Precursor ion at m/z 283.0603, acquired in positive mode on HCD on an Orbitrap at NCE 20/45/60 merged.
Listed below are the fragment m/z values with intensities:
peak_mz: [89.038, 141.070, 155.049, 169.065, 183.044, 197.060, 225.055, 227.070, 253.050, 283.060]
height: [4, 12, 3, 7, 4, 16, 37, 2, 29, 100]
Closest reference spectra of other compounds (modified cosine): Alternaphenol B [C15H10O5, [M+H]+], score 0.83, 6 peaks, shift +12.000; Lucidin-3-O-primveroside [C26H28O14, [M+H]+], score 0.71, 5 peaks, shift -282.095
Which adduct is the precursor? [M+H]+
neutral_monoisotopic_mass: 282.0528
Formula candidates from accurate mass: C12H6F4N4 (+0.6 ppm), C16H10O5 (+0.7 ppm), C5H14F3N4O2PS (+1.1 ppm), C9H10N6O3S (-1.7 ppm), C11H13F3O3S (-2.6 ppm); 23 CHNOPSFCl formulas within 5 ppm
State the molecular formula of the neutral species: C16H10O5
Classification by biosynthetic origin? Shikimates and Phenylpropanoids; Isoflavonoids
Suggested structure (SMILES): O=c1c(-c2ccc3c(c2)OCO3)coc2cc(O)ccc12
State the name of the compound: Pseudobaptigenin
From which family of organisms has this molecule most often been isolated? Fabaceae
